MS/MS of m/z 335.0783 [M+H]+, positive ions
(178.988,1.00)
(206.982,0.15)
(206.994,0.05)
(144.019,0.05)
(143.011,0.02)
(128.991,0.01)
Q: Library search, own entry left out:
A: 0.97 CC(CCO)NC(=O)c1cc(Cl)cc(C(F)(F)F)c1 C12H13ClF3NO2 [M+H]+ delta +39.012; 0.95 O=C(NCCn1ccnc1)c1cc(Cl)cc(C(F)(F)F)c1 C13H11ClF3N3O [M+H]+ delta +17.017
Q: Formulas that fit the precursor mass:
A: C14H14ClF3N2O2 (+4.3 ppm), C12H22ClF2O2PS (-7.3 ppm), C9H17ClF2N4O3S (+9.7 ppm); 97 CHNOPSFCl formulas within 10 ppm
Q: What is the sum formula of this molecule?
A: C14H14ClF3N2O2
Q: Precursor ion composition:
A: C14H15ClF3N2O2+
Q: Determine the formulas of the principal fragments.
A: 206.982 C8H3ClF3O+; 178.988 C7H3ClF3+
Q: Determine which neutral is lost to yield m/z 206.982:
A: C6H12N2O
Q: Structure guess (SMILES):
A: CC1CN(C(=O)c2cc(Cl)cc(C(F)(F)F)c2)CC1C(N)=O
Q: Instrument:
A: Bruker timsTOF Pro 2
Q: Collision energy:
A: 60 eV
